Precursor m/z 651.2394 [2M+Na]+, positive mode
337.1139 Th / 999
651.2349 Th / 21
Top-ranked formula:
C15H17F3N2O2
Elemental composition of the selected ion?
C30H34F6N4NaO4+
Which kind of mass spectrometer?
Bruker timsTOF Pro 2
Which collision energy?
stepped 20/40/60 eV
Collision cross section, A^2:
235.0
